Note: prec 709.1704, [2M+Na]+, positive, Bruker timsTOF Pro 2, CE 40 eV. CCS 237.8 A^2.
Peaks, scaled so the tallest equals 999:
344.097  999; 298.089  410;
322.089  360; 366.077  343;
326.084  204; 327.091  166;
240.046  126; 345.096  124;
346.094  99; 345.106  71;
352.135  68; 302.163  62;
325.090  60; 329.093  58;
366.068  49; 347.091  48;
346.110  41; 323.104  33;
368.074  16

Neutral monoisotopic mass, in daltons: 343.0890
Which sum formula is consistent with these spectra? C15H18FNO5S
Structural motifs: carboxylic acid; amide; sulfone; benzene ring; aryl fluoride
What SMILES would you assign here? O=C(O)C1(C(=O)NCc2cc(F)ccc2CS(C)(=O)=O)CCC1
